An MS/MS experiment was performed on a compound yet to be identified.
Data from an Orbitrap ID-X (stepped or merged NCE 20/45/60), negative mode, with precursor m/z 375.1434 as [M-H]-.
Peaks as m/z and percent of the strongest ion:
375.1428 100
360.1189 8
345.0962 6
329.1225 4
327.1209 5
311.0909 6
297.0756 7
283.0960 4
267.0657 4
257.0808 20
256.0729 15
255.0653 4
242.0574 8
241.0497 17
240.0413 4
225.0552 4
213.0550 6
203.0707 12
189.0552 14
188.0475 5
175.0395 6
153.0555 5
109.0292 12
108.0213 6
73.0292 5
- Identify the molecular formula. C20H24O7
- Annotation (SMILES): COc1cc(C2c3cc(O)c(OC)cc3CC(O)(CO)C2CO)ccc1O
- Name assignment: Cycloolivil
